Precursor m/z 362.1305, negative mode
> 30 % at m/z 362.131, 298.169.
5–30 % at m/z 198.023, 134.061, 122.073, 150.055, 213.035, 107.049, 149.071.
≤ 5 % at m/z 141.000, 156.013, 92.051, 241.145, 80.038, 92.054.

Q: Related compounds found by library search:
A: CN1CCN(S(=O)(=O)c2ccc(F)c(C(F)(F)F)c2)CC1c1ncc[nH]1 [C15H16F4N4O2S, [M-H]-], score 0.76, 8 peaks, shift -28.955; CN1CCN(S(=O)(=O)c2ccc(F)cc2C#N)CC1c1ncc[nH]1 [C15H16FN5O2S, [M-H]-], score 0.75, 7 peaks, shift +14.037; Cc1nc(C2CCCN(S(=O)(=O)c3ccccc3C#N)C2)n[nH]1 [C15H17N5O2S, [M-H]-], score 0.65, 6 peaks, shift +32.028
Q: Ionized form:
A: [M-H]-
Q: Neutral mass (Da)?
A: 363.1365
Q: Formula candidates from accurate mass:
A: C11H25NO12 (+0.3 ppm), C12H21N5O8 (-3.4 ppm), C16H21N5O3S (+3.5 ppm), C14H23F2N5S2 (+4.1 ppm), C14H23FN3O5P (+5.1 ppm); 83 CHNOPSFCl formulas within 10 ppm
Q: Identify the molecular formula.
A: C16H21N5O3S
Q: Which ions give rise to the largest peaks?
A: 198.023 C8H8NO3S-, 134.061 C8H8NO-, 122.073 C6H8N3-
Q: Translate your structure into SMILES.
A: C1CN(S(=O)(=O)c2ccc(C(=O)NC)cc2)CC(c2ncc[nH]2)N1C
Q: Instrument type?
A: Bruker timsTOF Pro 2
Q: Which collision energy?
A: stepped 20/40/60 eV
Q: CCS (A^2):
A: 174.8
